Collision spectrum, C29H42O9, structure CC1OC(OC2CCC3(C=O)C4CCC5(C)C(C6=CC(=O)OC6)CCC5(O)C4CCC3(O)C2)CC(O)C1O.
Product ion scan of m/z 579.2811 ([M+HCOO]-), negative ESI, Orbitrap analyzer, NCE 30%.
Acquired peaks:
**dominant, above 30% of base peak** 385.1992 127.0397 44.9978
**intermediate, 5-30%** 405.2147 403.2070 59.0134
